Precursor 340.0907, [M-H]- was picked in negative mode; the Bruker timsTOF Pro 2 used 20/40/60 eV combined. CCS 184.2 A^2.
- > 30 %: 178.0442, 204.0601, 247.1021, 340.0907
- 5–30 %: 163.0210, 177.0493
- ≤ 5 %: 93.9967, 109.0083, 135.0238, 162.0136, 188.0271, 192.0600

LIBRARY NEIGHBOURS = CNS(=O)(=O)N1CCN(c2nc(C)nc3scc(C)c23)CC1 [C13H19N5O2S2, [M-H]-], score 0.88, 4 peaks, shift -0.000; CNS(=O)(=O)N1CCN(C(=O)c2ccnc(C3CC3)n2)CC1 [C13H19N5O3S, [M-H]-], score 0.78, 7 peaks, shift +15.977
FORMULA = C13H19N5O2S2
GROUPS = sulfonamide, piperazine, thiophene, pyrimidine
SMILES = CCc1cc2c(N3CCN(S(=O)(=O)NC)CC3)ncnc2s1
NAME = 4-{6-ethylthieno[2,3-d]pyrimidin-4-yl}-N-methylpiperazine-1-sulfonamide
